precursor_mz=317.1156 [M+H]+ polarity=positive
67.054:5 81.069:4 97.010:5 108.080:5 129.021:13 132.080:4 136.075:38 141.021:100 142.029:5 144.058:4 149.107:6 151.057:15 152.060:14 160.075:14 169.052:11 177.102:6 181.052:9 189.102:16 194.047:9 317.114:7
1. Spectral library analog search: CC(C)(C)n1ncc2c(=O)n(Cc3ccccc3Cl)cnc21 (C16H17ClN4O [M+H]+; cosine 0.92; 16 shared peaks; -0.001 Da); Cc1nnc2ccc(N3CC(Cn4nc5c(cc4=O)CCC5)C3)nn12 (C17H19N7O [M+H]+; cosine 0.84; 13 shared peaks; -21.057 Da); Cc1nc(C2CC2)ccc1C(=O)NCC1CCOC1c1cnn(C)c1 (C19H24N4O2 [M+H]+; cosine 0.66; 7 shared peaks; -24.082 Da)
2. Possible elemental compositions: C11H17ClF4N4 (+1.7 ppm), C16H17ClN4O (-2.4 ppm), C11H14F2N6O3 (-3.9 ppm); 32 CHNOPSFCl formulas within 5 ppm
3. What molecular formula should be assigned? C16H17ClN4O
4. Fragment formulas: 189.102 C11H13N2O+, 181.052 C9H10ClN2+, 177.102 C10H13N2O+, 169.052 C8H10ClN2+, 160.075 C10H10NO+, 149.107 C9H13N2+, 141.021 C6H6ClN2+, 129.021 C5H6ClN2+
5. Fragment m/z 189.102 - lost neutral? C5H5ClN2
6. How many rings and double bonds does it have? 10
7. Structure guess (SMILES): N1(c2ccncc2Cl)CC(Cn2nc3c(cc2=O)CCC3)C1
8. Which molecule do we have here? 2-{[1-(3-chloropyridin-4-yl)azetidin-3-yl]methyl}-2H,3H,5H,6H,7H-cyclopenta[c]pyridazin-3-one
9. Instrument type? Orbitrap ID-X
10. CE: 45% (normalized)
